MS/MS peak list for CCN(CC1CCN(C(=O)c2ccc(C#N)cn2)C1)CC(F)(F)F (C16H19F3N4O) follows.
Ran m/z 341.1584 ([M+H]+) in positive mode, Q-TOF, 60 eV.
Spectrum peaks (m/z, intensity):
**Major** 92.0306 [C3H4F2N+], 103.0293 [C6H3N2+], 112.0372 [C3H5F3N+]
**Moderate** 76.0183 [C5H2N+], 140.0685 [C5H9F3N+]
**Minor** 82.0655 [C5H8N+], 110.0604 [C6H8NO+], 131.0242 [C7H3N2O+]
